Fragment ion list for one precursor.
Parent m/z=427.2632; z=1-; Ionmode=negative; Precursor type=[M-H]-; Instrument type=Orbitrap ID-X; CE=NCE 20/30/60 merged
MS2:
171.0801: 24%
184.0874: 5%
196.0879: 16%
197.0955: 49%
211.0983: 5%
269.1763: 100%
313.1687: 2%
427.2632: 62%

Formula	C23H36N6S
Groups	tertiary amine; aniline nitrogen; benzene ring; pyridine; piperazine
Smiles	CCN(CC)CCNC(=S)Nc1ccc2nc(N3CCN(CC)CC3)cc(C)c2c1
Name	D-I03
